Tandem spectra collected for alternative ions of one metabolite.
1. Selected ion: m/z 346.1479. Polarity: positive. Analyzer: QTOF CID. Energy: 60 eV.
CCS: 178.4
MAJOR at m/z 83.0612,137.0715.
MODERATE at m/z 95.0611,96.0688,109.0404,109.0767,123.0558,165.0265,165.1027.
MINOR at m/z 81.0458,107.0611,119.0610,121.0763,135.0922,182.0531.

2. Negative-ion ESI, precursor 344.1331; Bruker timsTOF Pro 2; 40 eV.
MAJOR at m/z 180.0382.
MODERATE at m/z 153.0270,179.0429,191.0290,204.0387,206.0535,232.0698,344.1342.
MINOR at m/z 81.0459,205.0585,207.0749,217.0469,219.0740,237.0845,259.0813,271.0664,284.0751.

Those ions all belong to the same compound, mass 345.1406 from 346.1479 as [M+H]+, 345.1404 from 344.1331 as [M-H]-.
Q: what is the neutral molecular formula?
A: C17H17F2N5O
Q: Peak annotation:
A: from the [M+H]+ precursor, 165.1027 C9H13N2O+; 137.0715 C7H9N2O+; 123.0558 C6H7N2O+; 109.0404 C5H5N2O+; 83.0612 C4H7N2+
Q: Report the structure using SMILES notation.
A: N(c1ncnc2cc(F)c(F)cc12)C1CCCOC1c1nccn1C
